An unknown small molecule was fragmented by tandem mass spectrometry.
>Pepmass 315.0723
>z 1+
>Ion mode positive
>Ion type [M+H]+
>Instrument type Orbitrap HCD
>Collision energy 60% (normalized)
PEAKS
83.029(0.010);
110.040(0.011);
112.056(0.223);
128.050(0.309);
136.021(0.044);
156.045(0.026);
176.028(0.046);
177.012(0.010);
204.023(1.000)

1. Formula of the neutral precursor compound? C15H11FN4OS
2. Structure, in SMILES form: c1ccncc1-c1csc(NC(=O)c2cc(C)c(F)cn2)n1
